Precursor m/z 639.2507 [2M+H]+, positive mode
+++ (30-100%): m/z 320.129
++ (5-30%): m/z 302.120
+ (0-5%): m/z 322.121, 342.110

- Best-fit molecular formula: C17H18FNO4
- Which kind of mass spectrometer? Bruker timsTOF Pro 2
- Which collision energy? 20 eV
- CCS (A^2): 233.1
